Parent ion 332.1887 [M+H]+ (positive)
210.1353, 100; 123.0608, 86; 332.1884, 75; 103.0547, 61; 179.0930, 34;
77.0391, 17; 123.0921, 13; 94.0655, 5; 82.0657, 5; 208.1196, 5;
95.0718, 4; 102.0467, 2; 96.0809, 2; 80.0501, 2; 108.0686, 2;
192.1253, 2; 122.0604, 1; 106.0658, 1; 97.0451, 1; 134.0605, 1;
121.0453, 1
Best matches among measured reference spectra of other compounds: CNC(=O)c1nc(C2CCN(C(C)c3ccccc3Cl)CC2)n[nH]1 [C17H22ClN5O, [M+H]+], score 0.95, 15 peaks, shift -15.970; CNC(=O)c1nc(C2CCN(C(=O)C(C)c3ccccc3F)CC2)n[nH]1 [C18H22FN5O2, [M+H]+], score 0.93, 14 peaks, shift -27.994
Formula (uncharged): C17H22FN5O
Determine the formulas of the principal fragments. 210.1353 C9H16N5O+; 208.1196 C9H14N5O+; 179.0930 C8H11N4O+; 123.0608 C8H8F+; 103.0547 C8H7+; 82.0657 C5H8N+; 77.0391 C6H5+
Sum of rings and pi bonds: 9
Annotated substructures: amide; tertiary amine; benzene ring; piperidine; aryl fluoride
SMILES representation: CNC(=O)c1nc(C2CCN(C(C)c3ccccc3F)CC2)n[nH]1
Identify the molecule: 3-{1-[1-(2-fluorophenyl)ethyl]piperidin-4-yl}-N-methyl-1H-1,2,4-triazole-5-carboxamide
Instrument: Bruker timsTOF Pro 2
CE: 20/40/60 eV combined
CCS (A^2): 177.5
